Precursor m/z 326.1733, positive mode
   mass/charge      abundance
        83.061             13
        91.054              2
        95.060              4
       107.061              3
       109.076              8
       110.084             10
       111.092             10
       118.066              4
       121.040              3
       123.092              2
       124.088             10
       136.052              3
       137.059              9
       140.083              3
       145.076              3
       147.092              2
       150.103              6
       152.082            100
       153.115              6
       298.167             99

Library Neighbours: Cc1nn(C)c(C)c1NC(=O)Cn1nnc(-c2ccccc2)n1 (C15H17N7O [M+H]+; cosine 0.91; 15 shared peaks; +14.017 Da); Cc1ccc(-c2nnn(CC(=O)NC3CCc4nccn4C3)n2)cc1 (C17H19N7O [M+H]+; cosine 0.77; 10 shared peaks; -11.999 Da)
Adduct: [M+H]+
Formula: C16H19N7O
Rdbe: 11
Smiles: Cc1ccccc1-c1nnn(CC(=O)Nc2c(C)nn(C)c2C)n1
Instrument: Bruker timsTOF Pro 2
Collision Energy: 20/40/60 eV combined
Ccs: 186.2
